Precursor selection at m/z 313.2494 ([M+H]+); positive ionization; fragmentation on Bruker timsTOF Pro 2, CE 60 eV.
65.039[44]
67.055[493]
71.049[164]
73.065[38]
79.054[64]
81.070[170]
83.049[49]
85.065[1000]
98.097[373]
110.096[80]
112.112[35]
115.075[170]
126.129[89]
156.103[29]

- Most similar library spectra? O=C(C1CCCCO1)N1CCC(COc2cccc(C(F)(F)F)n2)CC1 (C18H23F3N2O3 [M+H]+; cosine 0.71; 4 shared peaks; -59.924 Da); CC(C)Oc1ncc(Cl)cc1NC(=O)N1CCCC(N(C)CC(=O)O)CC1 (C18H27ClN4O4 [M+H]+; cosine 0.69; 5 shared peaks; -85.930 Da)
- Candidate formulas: C17H32N2O3 (+2.7 ppm), C10H29FN8O2 (+7.6 ppm), C12H30F2N6O (-8.9 ppm); 5 CHNOPSFCl formulas within 10 ppm
- Predicted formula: C17H32N2O3
- Which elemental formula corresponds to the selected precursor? C17H33N2O3+
- Major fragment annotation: 98.097 C6H12N+, 85.065 C5H9O+, 67.055 C5H7+
- Please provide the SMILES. CC1CCCC(CCN(C)C)N1C(=O)COCC1CCCO1
- State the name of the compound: 1-{2-[2-(dimethylamino)ethyl]-6-methylpiperidin-1-yl}-2-[(oxolan-2-yl)methoxy]ethan-1-one
